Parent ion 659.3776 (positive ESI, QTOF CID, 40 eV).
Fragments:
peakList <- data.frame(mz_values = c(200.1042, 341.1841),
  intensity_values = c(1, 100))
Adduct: [2M+Na]+
Formula: C18H26N2O3
Precursor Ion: C36H52N4NaO6+
Fragments: 341.1841 C18H26N2NaO3+
Rdbe: 7
Groups: methoxy, urea, benzene ring
Smiles: COCC(NC(=O)N1CCc2cccc(OC)c2CC1)C1CC1
Name: N-(1-cyclopropyl-2-methoxyethyl)-6-methoxy-2,3,4,5-tetrahydro-1H-3-benzazepine-3-carboxamide
